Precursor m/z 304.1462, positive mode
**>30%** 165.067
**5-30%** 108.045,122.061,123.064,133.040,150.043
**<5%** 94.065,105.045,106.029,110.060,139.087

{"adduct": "[M+H]+", "candidate_formulas": "C17H22NO2P (+0.4 ppm), C16H18FN3O2 (+2.0 ppm), C11H19ClFN7 (+4.9 ppm), C10H20F3N3O4 (-5.5 ppm), C13H22FN3O2S (-9.1 ppm); 28 CHNOPSFCl formulas within 10 ppm", "formula": "C16H18FN3O2", "precursor_ion": "C16H19FN3O2+", "smiles": "COc1ccc(CNC(=O)NCCc2cccc(F)c2)cn1", "instrument": "Bruker timsTOF Pro 2", "collision_energy": "40 eV", "ccs": "163.1"}
